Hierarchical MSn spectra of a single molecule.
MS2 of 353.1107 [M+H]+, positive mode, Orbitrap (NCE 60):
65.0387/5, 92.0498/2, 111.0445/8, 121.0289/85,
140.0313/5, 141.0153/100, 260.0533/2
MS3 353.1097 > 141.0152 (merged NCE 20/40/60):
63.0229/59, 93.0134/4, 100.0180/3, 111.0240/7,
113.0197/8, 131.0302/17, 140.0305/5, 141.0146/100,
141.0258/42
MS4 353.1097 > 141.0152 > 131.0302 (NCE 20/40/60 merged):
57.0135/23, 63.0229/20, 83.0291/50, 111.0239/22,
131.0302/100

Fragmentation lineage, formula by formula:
C20H15F2N2O2+ -(C13H12N2O)-> C7H3F2O+
- From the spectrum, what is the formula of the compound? C20H14F2N2O2
- Connectivity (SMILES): O=C(Nc1ccccc1)c1ccc(NC(=O)c2cc(F)ccc2F)cc1
